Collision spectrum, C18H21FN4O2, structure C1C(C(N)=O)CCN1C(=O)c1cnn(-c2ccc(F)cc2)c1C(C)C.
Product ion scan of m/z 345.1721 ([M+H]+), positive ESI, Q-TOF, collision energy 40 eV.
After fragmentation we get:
98.061 30 C5H8NO+
122.041 40
162.072 26
164.088 32
187.068 27 C11H8FN2+
203.098 66 C12H12FN2+
213.082 23 C13H10FN2+
215.062 91 C12H8FN2O+
216.070 117 C12H9FN2O+
231.094 999 C13H12FN2O+
